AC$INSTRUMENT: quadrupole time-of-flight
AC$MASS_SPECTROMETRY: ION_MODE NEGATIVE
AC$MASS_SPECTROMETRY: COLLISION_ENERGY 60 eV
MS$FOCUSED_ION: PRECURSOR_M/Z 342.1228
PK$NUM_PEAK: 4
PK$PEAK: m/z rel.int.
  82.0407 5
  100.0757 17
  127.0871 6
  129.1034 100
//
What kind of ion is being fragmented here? [M+HCOO]-
Suggest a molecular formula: C14H20ClN3O2
Elemental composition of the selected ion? C15H21ClN3O4-
Assigned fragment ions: 129.1034 C6H13N2O-; 127.0871 C6H11N2O-; 100.0757 C5H10NO-; 82.0407 C3H4N3-
What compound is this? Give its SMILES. CC(C)C(=O)NCCNC(=O)NCc1ccc(Cl)cc1
